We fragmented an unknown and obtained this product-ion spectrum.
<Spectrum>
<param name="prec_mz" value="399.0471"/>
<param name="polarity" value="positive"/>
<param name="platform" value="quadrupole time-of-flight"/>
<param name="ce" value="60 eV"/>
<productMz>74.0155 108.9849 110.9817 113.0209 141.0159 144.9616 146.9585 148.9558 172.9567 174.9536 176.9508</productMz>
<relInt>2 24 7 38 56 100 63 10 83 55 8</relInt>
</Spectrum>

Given [M+H]+, one obtains M = 399.0471 - 1.0073 = 398.0398 Da.
Tolerance 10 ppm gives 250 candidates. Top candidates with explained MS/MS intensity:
C11H16ClFN6O3S2 +0.1 ppm, 100%
C18H14Cl2F2N2O2 -0.5 ppm, 100%
C12H16Cl2N4O7 +0.6 ppm, 100%
C13H13F3N2O7S +0.7 ppm, 100%
C11H16ClN4O8P +1.0 ppm, 100%
Fragment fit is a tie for C18H14Cl2F2N2O2 and C12H16Cl2N4O7. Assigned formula C18H14Cl2F2N2O2 (-0.5 ppm, RDBE 11).
Formulas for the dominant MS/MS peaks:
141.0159 C7H3F2O+, loss of C11H12Cl2N2O
113.0209 C6H3F2+, loss of C12H12Cl2N2O2
Fragment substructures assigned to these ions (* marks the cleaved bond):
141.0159 *C(=O)c1cc(F)ccc1F
113.0209 *c1cc(F)ccc1F
Output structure O=C(c1cc(F)ccc1F)N1CCN(C(=O)c2cccc(Cl)c2Cl)CC1, formula C18H14Cl2F2N2O2.
